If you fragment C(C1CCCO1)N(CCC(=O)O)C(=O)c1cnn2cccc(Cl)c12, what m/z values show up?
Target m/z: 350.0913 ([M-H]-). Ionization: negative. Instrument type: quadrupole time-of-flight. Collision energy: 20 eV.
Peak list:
- intense (over 30%): 278.070 [C13H13ClN3O2-] / 350.092 [C16H17ClN3O4-]
- moderate (5 to 30%): 151.007 [C7H4ClN2-] / 172.097 [C8H14NO3-] / 242.094 [C13H12N3O2-]
